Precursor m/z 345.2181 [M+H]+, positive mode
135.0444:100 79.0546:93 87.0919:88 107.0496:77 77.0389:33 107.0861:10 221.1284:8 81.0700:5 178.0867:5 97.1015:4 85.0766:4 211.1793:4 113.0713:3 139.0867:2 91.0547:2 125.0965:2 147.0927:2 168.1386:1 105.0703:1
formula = C20H28N2O3
groups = amide, piperazine, furan
smiles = O=C(CCC1CCCC1)N1CCN(C(=O)C2CC2c2ccco2)CC1
name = 3-cyclopentyl-1-{4-[2-(furan-2-yl)cyclopropanecarbonyl]piperazin-1-yl}propan-1-one
instrument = Bruker timsTOF Pro 2
collision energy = 40 eV
ccs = 189.6
